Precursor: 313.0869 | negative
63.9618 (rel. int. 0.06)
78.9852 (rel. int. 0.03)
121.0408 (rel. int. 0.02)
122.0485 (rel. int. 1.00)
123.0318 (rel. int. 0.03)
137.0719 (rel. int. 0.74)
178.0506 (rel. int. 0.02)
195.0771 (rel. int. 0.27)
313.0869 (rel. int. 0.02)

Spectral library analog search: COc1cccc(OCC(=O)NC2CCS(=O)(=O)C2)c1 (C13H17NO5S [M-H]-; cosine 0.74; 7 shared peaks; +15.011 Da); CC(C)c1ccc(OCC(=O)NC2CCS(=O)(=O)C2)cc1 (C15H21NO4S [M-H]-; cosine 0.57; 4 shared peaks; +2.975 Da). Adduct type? [M-H]-. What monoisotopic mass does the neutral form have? 314.0936. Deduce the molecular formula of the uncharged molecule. C13H18N2O5S. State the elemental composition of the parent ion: C13H17N2O5S-. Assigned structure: COc1cn(CC(=O)NC2CCS(=O)(=O)C2)c(C)cc1=O. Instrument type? Orbitrap ID-X, MSn scans merged into one pseudo-MS2. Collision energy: merged NCE 15/20/40/60.
